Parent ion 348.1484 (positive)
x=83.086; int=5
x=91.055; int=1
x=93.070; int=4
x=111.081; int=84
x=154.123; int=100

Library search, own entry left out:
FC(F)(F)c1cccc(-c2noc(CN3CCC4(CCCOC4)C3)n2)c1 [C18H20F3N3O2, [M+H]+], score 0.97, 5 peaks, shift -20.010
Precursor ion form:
[M+H]+
Which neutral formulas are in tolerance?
C18H22ClN3O2 (+3.1 ppm), C13H23Cl2N7 (+5.5 ppm), C10H23F2N5O4S (-7.9 ppm), C15H23ClF5N (-8.1 ppm), C8H17F4N9O2 (-8.7 ppm); 65 CHNOPSFCl formulas within 10 ppm
What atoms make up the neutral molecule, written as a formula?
C18H22ClN3O2
What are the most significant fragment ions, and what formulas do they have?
154.123 C9H16NO+; 111.081 C7H11O+; 93.070 C7H9+; 83.086 C6H11+
What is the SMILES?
Clc1ccc(-c2noc(CCN3CCC4(CCCOC4)C3)n2)cc1
Which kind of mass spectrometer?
Bruker timsTOF Pro 2
Energy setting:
40 eV
CCS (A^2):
184.7
